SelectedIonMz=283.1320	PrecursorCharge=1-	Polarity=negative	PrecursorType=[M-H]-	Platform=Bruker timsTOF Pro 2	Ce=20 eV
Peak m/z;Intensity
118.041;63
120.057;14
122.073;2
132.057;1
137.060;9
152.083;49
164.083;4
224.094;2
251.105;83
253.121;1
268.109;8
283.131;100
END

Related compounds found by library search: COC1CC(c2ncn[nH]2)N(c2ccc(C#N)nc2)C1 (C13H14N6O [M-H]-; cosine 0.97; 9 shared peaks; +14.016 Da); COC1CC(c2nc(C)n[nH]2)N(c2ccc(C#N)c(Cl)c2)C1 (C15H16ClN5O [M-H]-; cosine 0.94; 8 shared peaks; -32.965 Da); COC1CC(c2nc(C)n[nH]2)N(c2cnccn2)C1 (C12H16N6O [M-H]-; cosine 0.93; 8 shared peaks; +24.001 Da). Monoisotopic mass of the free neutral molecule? 284.1386. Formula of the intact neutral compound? C14H16N6O. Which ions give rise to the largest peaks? 251.105 C13H11N6-, 152.083 C7H10N3O-, 118.041 C6H4N3-. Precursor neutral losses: CH4O (methanol) to 251.105. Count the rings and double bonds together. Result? 10. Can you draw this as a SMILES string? COC1CC(c2nc(C)n[nH]2)N(c2ccc(C#N)nc2)C1.
